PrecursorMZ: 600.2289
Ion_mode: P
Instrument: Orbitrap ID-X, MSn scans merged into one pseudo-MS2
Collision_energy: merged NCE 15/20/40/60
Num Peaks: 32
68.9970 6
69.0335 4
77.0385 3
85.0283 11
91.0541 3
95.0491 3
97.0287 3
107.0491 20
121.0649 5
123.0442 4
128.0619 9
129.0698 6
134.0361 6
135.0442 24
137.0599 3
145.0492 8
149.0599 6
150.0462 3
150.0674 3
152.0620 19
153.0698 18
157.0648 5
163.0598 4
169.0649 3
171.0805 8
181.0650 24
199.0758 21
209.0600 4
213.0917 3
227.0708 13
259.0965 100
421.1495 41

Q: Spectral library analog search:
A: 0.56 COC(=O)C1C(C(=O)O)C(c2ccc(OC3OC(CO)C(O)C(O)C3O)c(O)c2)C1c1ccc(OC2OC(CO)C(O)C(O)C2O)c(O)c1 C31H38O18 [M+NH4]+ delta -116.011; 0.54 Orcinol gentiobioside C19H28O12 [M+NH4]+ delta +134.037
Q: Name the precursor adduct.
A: [M+NH4]+
Q: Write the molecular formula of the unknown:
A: C27H34O14
Q: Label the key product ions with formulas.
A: 421.1495 C21H25O9+; 259.0965 C15H15O4+; 135.0442 C8H7O2+
Q: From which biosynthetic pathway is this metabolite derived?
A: Shikimates and Phenylpropanoids > Stilbenoids > Monomeric stilbenes
Q: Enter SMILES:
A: COc1cc(C=Cc2cc(O)cc(OC3OC(CO)C(O)C(O)C3O)c2)ccc1OC1OC(CO)C(O)C(O)C1O
Q: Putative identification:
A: Gnetifolin K
